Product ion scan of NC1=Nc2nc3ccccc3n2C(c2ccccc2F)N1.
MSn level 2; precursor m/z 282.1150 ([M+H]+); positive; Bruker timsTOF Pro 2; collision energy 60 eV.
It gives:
MZ 159.0668 | intensity 100 | ann C8H7N4+; MZ 132.0560 | intensity 53; MZ 118.0526 | intensity 40; MZ 117.0450 | intensity 22 | ann C7H5N2+; MZ 105.0449 | intensity 31; MZ 97.0450 | intensity 23 | ann C6H6F+; MZ 92.0496 | intensity 58; MZ 90.0339 | intensity 40
CCS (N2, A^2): 158.5
